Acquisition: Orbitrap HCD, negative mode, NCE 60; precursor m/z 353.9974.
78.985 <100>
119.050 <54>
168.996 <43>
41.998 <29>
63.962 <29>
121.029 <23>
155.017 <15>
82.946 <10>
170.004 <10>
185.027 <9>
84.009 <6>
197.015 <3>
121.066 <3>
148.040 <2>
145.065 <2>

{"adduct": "[M-H]-", "candidate_formulas": "C12H15Cl2NO5S (-0.3 ppm), C10H11ClFN3O6S (+1.6 ppm), C19H2F5NO (-2.8 ppm), C9H6ClF4N7S (+4.7 ppm), C10H5F4N3O7 (-4.7 ppm); 62 CHNOPSFCl formulas within 5 ppm", "formula": "C12H15Cl2NO5S", "fragments": "185.027 C8H9O3S-, 168.996 C7H5O3S-, 155.017 C7H7O2S-, 119.050 C8H7O-, 82.946 CHCl2-, 78.985 CH3O2S-, 63.962 O2S-, 41.998 CNO-", "diagnostic_ions": "41.998 = cyanate", "class": "Benzene and substituted derivatives / Benzenesulfonyl compounds", "smiles": "C(=O)(NC(CO)C(O)c1ccc(S(C)(=O)=O)cc1)C(Cl)Cl", "name": "thiamphenicol"}
